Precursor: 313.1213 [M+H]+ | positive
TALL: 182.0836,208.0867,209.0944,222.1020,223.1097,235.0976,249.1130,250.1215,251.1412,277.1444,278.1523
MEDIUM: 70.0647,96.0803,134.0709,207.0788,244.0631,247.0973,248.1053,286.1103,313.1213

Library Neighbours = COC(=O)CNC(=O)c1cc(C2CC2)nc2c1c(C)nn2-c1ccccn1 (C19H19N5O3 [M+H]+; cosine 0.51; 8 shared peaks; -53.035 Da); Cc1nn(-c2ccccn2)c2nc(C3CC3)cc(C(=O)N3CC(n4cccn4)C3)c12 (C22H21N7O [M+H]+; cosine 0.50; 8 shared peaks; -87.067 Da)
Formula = C17H17ClN4
Neutral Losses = ClH (hydrogen chloride) to 277.1444
Diagnostic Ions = 70.0647 = pyrrolinium (proline/pyrrolidine immonium)
Smiles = Cc1cc(N2CCCC2)n2ncc(-c3ccccc3Cl)c2n1
Instrument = Orbitrap ID-X
Collision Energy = 60% (normalized)
